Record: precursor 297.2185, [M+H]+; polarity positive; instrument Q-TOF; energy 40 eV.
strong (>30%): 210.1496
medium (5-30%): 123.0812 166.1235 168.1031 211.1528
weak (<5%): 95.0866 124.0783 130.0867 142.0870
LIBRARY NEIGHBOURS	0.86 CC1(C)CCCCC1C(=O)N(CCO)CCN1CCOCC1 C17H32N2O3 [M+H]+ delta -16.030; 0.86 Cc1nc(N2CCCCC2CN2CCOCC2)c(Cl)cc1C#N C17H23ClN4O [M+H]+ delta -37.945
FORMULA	C16H28N2O3
SMILES	O=C(C1C2CCCCC21)N(CCO)CCN1CCOCC1
